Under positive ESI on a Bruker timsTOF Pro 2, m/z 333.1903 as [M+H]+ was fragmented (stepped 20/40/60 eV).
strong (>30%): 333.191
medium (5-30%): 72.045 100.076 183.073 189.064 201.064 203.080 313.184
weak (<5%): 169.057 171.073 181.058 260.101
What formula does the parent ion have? C15H24F3N4O+
How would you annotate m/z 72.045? C3H6NO+
Loss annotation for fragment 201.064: C6H16N2O
Formula: C15H23F3N4O
What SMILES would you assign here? CCN(CC)C(=O)N(C)CC1CCc2nc(C(F)(F)F)cn2C1
